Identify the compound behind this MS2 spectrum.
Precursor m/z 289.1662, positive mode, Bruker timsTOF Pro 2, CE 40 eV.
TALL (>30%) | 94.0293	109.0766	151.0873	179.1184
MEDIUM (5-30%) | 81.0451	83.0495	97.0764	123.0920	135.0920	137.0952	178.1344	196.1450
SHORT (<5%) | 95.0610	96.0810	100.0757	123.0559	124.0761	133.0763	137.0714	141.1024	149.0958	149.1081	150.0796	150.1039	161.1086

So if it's [M+H]+, the molecule itself is 289.1662 - 1.0073 = 288.1589 Da.
15 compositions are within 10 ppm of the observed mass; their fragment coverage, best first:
C15H20N4O2 +1.0 ppm, 100%
C8H17FN10O +6.4 ppm, 100%
C12H21FN4O3 -2.9 ppm, 98%
C10H21ClN8 +4.0 ppm, 95%
C13H25N2O3P -4.7 ppm, 91%
Equal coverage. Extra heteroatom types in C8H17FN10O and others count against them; C15H20N4O2 stands (+1.0 ppm, RDBE 8).
Breaking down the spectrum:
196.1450 C10H18N3O+, loss of C5H3NO
179.1184 C10H15N2O+, loss of C5H6N2O
151.0873 C8H11N2O+, loss of C7H10N2O
123.0920 C7H11N2+, loss of C8H10N2O2
109.0766 C6H9N2+, loss of C9H12N2O2
94.0293 C5H4NO+, loss of C10H17N3O
81.0451 C4H5N2+, loss of C11H16N2O2
Substructure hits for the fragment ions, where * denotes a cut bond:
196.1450 *NC1CCCOC1c1cnn(CC)c1
179.1184 *C1CCCOC1c1cnn(CC)c1
109.0766 *C(*)c1cnn(CC)c1
94.0293 *C(=O)c1cc[nH]c1
Assigned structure CCn1cc(C2OCCCC2NC(=O)c2cc[nH]c2)cn1; molecular formula C15H20N4O2.
